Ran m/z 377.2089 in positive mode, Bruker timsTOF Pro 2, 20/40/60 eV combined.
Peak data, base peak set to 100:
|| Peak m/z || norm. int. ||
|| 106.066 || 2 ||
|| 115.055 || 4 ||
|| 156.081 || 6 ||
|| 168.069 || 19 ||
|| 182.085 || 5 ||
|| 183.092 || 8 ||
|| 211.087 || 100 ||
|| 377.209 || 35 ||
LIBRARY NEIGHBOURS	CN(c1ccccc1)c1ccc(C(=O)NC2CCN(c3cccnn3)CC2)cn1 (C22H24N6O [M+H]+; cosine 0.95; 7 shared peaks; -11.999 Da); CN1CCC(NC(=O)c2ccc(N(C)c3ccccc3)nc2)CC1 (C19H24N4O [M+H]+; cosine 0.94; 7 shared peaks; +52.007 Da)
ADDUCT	[M+H]+
FORMULA	C21H24N6O
FRAGMENTS	211.087 C13H11N2O+, 183.092 C12H11N2+, 168.069 C11H8N2+
SMILES	CN(c1ccccc1)c1ccc(C(=O)N2CC(N)C(c3nccn3C)C2)cn1
